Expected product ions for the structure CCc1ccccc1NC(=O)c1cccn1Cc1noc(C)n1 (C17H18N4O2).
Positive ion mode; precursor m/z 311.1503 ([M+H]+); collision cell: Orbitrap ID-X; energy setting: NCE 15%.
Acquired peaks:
162.0662:5[C8H8N3O+] 164.0819:11[C8H10N3O+] 190.0612:100[C9H8N3O2+] 311.1498:3[C17H19N4O2+]
